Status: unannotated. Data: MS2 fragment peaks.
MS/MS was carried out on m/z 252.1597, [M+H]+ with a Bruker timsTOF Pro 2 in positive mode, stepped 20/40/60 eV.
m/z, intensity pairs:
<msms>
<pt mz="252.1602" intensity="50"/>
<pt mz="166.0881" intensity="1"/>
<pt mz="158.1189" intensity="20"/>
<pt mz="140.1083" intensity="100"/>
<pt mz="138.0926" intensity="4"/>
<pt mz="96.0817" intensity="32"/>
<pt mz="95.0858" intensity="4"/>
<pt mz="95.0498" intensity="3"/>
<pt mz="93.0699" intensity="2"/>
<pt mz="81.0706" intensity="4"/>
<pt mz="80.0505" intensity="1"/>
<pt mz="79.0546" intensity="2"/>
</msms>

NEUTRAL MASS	251.1521
PRECURSOR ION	C14H22NO3+
FRAGMENTS	158.1189 C8H16NO2+; 140.1083 C8H14NO+; 138.0926 C8H12NO+; 96.0817 C6H10N+; 95.0858 C7H11+; 81.0706 C6H9+
FORMULA	C14H21NO3
RDBE	5
GROUPS	carboxylic acid; amide; piperidine
SMILES	O=C(O)CCC1CCCN(C(=O)C2CC=CC2)C1
